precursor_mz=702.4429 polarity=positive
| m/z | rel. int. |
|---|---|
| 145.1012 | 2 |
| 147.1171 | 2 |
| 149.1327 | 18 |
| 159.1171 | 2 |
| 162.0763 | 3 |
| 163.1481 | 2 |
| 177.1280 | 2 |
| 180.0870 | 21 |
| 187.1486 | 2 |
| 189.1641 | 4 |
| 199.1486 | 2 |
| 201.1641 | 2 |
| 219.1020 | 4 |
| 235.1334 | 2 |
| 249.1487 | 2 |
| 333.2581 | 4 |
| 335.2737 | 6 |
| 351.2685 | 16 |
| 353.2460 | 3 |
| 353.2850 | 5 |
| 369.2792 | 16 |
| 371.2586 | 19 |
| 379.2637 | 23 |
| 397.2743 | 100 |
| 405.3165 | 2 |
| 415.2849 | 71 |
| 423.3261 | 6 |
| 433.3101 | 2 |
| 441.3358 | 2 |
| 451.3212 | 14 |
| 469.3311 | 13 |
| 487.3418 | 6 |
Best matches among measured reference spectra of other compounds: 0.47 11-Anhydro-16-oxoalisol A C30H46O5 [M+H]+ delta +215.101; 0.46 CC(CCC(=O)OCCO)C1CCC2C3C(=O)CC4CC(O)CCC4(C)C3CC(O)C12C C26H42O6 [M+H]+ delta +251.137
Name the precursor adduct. [M+NH4]+
Give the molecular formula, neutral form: C36H60O12
What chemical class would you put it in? Prenol lipids / Terpene glycosides
Structure, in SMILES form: CC(CC(O)C(O)C(C)(C)O)C1CCC2(C)C3CCC4C(C)(C(=O)OC5OC(CO)C(O)C(O)C5O)C(O)CC(O)C45CC35CCC12C
Instrument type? Orbitrap ID-X
Which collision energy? 20% (normalized)
